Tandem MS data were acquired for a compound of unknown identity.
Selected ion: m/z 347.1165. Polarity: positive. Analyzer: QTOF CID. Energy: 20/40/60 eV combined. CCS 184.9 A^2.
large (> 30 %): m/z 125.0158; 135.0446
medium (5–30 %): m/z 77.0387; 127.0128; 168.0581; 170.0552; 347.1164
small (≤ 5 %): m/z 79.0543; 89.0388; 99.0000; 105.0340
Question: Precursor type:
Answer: [M+H]+
Question: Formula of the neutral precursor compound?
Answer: C18H19ClN2O3
Question: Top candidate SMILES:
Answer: CN(CC(=O)NCc1ccc2c(c1)OCO2)Cc1cccc(Cl)c1
